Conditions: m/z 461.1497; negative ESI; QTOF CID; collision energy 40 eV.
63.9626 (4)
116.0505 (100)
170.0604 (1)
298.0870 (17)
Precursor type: [M+HCOO]-
Neutral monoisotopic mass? 416.1518
Possible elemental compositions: C20H24N4O4S (-0.8 ppm), C11H23F6N6O2P (-2.2 ppm), C16H17F5N8 (+4.5 ppm), C12H22F6N4O5 (+4.9 ppm), C12H26Cl2F4N6O (+8.1 ppm); 168 CHNOPSFCl formulas within 10 ppm
Determine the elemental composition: C20H24N4O4S
Can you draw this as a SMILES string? Cc1noc(C)c1S(=O)(=O)N1CCN(C(=O)CCn2ccc3ccccc32)CC1
